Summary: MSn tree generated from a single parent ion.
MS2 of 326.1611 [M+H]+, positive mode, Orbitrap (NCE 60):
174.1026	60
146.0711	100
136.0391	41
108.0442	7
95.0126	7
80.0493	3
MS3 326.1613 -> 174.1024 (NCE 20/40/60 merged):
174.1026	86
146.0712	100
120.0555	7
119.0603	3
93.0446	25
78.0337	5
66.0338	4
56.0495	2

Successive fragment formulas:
C17H20N5O2+ -(C7H8N2O2)-> C10H12N3+
{"formula": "C17H19N5O2", "smiles": "CCn1c(CCNC(=O)c2ccc(OC)nc2)nc2cccnc21"}
